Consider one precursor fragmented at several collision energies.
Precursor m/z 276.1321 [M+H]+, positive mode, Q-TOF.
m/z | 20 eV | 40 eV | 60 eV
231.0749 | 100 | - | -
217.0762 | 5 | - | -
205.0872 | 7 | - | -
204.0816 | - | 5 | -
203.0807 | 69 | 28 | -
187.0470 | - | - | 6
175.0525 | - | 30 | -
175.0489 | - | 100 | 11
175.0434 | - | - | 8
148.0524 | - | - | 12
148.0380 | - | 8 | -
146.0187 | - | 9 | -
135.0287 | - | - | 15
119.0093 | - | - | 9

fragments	231.0749 C10H10F3N2O+, 203.0807 C9H10F3N2+, 175.0489 C7H6F3N2+
formula	C12H16F3N3O
smiles	CCNC(=O)CN(CC)c1cc(C(F)(F)F)ccn1
